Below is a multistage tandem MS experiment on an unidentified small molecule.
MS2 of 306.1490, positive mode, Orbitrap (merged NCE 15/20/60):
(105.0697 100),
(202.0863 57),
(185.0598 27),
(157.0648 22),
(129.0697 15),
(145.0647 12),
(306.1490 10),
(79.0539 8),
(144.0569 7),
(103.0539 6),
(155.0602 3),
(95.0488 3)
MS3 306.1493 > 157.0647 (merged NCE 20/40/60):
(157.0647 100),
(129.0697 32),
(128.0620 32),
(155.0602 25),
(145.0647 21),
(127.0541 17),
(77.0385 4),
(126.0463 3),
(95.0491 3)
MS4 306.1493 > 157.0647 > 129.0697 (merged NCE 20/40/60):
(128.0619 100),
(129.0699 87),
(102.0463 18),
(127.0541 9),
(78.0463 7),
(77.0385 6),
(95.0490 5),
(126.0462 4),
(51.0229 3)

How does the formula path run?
C20H20NO2+ -(C9H11NO)-> C11H9O+ -(CO)-> C10H9+
{"adduct": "[M+H]+", "formula": "C20H19NO2", "smiles": "CC(NC(=O)COc1cccc2ccccc12)c1ccccc1"}
